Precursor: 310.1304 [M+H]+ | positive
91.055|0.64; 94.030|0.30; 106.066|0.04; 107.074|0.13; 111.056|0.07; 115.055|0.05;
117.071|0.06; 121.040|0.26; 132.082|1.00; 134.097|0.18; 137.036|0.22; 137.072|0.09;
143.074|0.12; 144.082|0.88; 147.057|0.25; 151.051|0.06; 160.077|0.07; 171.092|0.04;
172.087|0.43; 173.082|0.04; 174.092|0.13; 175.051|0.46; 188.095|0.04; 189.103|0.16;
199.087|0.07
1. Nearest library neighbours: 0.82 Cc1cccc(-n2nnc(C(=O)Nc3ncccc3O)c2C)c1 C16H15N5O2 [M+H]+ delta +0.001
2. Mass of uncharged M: 309.1226
3. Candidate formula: C16H15N5O2
4. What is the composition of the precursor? C16H16N5O2+
5. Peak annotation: 173.082 C9H9N4+, 172.087 C10H10N3+, 137.036 C6H5N2O2+, 121.040 C6H5N2O+, 111.056 C5H7N2O+, 94.030 C5H4NO+, 91.055 C7H7+
6. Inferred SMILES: Cc1ccc(-n2nnc(C(=O)Nc3ncccc3O)c2C)cc1
7. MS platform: Bruker timsTOF Pro 2
8. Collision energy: 40 eV
9. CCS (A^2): 177.3
